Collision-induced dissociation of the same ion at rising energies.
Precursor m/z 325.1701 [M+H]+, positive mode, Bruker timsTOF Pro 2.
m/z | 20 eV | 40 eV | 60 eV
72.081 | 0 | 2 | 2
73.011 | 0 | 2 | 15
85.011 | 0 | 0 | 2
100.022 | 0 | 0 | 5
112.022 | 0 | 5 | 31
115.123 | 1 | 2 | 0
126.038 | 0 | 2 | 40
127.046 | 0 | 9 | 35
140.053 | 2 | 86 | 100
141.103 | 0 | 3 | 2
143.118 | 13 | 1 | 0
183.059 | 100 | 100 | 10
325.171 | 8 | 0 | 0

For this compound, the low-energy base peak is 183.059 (C8H11N2OS+) and the high-energy base peak is 140.053 (C7H10NS+).
1. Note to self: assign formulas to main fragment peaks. 183.059 C8H11N2OS+, 143.118 C7H15N2O+, 140.053 C7H10NS+, 127.046 C6H9NS+, 126.038 C6H8NS+, 112.022 C5H6NS+
2. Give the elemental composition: C15H24N4O2S
3. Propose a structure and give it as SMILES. CCN1CCCN(C(=O)NCC(C)c2ncc(C)s2)CC1=O
4. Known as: 4-ethyl-N-[2-(5-methyl-1,3-thiazol-2-yl)propyl]-3-oxo-1,4-diazepane-1-carboxamide
